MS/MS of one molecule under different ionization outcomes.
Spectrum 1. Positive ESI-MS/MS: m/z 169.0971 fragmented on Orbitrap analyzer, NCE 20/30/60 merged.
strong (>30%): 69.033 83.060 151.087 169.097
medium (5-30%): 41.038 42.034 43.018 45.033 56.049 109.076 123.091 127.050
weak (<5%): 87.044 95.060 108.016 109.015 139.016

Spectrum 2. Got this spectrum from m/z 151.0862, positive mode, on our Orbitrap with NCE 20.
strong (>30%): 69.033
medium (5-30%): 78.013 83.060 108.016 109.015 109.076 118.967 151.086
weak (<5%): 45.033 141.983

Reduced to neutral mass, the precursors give 168.0898 from 169.0971 as [M+H]+, 168.0895 from 151.0862 as [M+H-H2O]+.
formula	C8H12N2O2
fragments	from the [M+H-H2O]+ precursor, 109.076 C6H9N2+; 83.060 C4H7N2+; 69.033 C4H5O+
name	2-Methyl-3-(3-methyl-pyrazol-1-yl)-propionic acid
smiles	Cc1ccn(CC(C)C(=O)O)n1
